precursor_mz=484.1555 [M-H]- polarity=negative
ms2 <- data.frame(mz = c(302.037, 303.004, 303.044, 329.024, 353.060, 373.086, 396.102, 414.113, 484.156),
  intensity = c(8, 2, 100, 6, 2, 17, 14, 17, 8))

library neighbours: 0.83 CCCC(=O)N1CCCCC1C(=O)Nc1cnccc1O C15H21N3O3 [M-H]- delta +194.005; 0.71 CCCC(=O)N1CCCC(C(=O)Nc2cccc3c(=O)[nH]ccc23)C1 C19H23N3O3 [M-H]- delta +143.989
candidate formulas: C23H25FN5O4P (-0.1 ppm), C24H25ClFN5O3 (-0.5 ppm), C14H31ClF3N7O2S2 (+1.3 ppm); 155 CHNOPSFCl formulas within 5 ppm
formula: C24H25ClFN5O3
fragments: 373.086 C21H14ClN4O-
smiles: CN(C)CC=CC(=O)Nc1cc2c(Nc3ccc(F)c(Cl)c3)ncnc2cc1OC1CCOC1
name: Afatinib
instrument: Orbitrap ID-X
collision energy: NCE 30
